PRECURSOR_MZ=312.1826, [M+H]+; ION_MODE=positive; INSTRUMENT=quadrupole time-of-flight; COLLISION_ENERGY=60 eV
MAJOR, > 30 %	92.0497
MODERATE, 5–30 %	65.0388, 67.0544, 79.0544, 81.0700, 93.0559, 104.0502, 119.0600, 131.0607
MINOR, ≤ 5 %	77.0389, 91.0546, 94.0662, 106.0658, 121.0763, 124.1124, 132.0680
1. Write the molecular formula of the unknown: C17H21N5O
2. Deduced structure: O=C(c1cn(Cc2cccnc2)nn1)N1CCC2CCCCC21
